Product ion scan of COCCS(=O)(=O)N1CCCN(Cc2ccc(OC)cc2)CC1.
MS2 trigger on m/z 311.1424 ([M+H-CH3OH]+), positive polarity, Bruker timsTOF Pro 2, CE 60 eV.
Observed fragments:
77.0393 309
78.0464 254
91.0553 231
106.0419 46
121.0654 999
Collision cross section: 168.9
